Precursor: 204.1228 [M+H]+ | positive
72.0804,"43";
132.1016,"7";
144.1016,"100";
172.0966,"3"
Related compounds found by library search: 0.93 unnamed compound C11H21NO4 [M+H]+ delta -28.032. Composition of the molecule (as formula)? C9H17NO4. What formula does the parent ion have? C9H18NO4+. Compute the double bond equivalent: 2. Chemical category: Organic acids and derivatives > Carboxylic acids and derivatives > Amino acids, peptides, and analogues. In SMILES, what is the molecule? COC(=O)C(NC(=O)C(C)O)C(C)C. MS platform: Orbitrap ID-X. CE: NCE 20%.
